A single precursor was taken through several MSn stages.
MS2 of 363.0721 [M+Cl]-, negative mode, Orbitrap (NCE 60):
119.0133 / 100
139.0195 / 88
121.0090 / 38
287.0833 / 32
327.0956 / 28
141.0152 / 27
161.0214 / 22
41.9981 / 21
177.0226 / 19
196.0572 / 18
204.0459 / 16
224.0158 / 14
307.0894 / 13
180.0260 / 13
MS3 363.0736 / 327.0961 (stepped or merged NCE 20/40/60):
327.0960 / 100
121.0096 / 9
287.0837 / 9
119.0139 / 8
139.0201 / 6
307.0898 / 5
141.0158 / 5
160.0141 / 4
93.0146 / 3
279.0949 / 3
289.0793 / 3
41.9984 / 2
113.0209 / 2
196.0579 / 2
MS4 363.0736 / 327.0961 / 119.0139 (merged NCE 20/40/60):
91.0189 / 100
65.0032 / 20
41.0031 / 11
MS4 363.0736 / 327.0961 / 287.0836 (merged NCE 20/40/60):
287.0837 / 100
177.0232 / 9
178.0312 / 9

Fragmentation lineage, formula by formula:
C15H15ClF3N2O3-, minus ClH gives C15H14F3N2O3-, minus C8H11F3N2O gives C7H3O2-
C15H15ClF3N2O3-, minus ClH gives C15H14F3N2O3-, minus F2H2 gives C15H12FN2O3-
{"formula": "C15H15F3N2O3", "smiles": "O=C(c1cc(O)ccc1C(F)(F)F)N1CCN(C2CC2)C(=O)C1"}
